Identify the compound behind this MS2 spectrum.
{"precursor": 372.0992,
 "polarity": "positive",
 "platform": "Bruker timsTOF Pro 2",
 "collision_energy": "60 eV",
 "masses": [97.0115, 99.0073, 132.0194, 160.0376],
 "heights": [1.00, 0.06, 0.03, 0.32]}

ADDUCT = [M+H]+
NEUTRAL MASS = 371.0915
PRECURSOR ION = C16H17F3N3O2S+
FRAGMENTS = 160.0376 C7H5F3N+
FORMULA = C16H16F3N3O2S
SMILES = CN(CC(=O)NCc1cccs1)CC(=O)Nc1ccc(F)c(F)c1F
